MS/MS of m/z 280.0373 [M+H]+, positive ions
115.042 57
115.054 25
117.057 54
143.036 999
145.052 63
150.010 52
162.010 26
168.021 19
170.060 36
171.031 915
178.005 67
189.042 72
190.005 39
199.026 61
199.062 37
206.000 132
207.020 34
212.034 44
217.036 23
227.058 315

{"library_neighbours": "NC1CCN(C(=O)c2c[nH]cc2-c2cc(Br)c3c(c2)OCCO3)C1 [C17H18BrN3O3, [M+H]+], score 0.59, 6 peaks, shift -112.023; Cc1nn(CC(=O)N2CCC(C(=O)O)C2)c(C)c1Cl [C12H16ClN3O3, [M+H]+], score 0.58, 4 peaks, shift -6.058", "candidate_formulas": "C13H10ClNO4 (+0.7 ppm), C7H2F5N7 (+3.0 ppm), C9H8F3N3O2S (+3.9 ppm); 23 CHNOPSFCl formulas within 5 ppm", "formula": "C13H10ClNO4", "fragments": "227.058 C13H9NO3+, 206.000 C10H5ClNO2+, 189.042 C10H7NO3+, 178.005 C9H5ClNO+, 171.031 C10H5NO2+", "groups": "carboxylic acid; benzene ring; aryl chloride", "smiles": "O=C(O)c1c[nH]cc1-c1cc(Cl)c2c(c1)OCCO2", "name": "4-(8-chloro-2,3-dihydro-1,4-benzodioxin-6-yl)-1H-pyrrole-3-carboxylic acid", "instrument": "Orbitrap ID-X", "collision_energy": "NCE 60"}
